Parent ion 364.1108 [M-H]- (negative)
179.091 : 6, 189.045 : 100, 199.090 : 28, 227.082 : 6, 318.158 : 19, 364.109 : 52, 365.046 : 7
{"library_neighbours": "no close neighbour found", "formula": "C20H16FN3O3", "precursor_ion": "C20H15FN3O3-", "groups": "amide, alcohol, benzene ring, aryl fluoride", "smiles": "O=C(NC1c2ccccc2CC1O)c1ccc(=O)n(-c2ccc(F)cc2)n1", "instrument": "Bruker timsTOF Pro 2", "collision_energy": "20 eV", "ccs": "195.3"}
